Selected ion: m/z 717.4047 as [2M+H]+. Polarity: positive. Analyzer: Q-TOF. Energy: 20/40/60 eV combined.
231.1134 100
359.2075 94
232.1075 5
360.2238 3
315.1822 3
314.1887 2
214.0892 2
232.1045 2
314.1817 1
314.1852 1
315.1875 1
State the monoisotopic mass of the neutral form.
358.2005
Q: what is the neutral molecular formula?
C19H26N4O3
What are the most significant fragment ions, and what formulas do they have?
359.2075 C19H27N4O3+; 232.1075 C12H14N3O2+; 231.1134 C13H15N2O2+
Tentative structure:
NC(=O)C1CCCN(c2ccc(C(=O)NC3CCCCNC3=O)cc2)C1
